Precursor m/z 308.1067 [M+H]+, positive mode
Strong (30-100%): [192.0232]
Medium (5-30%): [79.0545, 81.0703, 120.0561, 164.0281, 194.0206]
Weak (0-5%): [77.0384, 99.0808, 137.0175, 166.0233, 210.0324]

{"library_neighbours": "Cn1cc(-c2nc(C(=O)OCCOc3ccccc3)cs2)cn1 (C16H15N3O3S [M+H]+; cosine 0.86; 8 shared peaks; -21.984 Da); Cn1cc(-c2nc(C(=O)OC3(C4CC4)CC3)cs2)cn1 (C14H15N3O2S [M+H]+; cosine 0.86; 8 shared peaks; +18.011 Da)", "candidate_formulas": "C22H13NO (-0.9 ppm), C14H17N3O3S (+1.2 ppm), C8H18N7O2PS (+4.5 ppm), C7H17F3N5O3P (-8.8 ppm), C10H13N9OS (+9.9 ppm); 47 CHNOPSFCl formulas within 10 ppm", "formula": "C14H17N3O3S", "fragments": "192.0232 C8H6N3OS+, 164.0281 C7H6N3S+, 81.0703 C6H9+, 79.0545 C6H7+", "smiles": "C(=O)(OCC1CCCOC1)c1csc(-c2cnn(C)c2)n1", "instrument": "Bruker timsTOF Pro 2", "collision_energy": "40 eV", "ccs": "166.1"}
